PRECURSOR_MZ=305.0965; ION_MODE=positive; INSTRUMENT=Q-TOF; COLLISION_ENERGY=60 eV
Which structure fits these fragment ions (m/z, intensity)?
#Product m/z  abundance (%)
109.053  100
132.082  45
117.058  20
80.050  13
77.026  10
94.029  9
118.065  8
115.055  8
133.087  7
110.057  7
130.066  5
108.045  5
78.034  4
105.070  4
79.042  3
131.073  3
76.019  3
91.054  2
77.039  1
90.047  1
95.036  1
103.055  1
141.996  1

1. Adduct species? [M+H]+
2. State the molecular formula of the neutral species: C15H16N2O3S
3. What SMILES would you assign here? COc1ccc(S(=O)(=O)N2CCCc3ccccc32)cn1
